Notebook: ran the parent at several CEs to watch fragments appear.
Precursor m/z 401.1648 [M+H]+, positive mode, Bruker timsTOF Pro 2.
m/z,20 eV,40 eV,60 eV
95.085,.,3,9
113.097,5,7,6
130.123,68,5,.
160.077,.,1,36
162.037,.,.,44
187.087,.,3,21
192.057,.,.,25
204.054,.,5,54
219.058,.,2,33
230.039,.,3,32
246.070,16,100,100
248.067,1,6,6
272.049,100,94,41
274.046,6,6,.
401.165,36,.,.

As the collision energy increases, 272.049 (C13H10N3O2S+) gives way to 246.070 (C12H12N3OS+) as the dominant ion.
{"fragments": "272.049 C13H10N3O2S+, 246.070 C12H12N3OS+, 230.039 C11H8N3OS+, 219.058 C11H11N2OS+, 130.123 C7H16NO+", "formula": "C20H24N4O3S", "smiles": "CC1(CNC(=O)Nc2nc(-c3ccc4c(c3)CCC(=O)N4)cs2)CCOCC1"}
